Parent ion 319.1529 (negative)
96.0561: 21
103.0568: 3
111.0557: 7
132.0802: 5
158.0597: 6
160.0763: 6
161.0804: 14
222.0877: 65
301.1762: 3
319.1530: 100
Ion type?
[M-H]-
Formula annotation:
C14H20N6O3
Structure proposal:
CCn1cc(OC2COCC2NC(=O)c2cnnn2CC)cn1
Title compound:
1-ethyl-N-[(3S,4S)-4-[(1-ethyl-1H-pyrazol-4-yl)oxy]oxolan-3-yl]-1H-1,2,3-triazole-5-carboxamide
Instrument:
Bruker timsTOF Pro 2
Energy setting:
20/40/60 eV combined
Collision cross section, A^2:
179.8
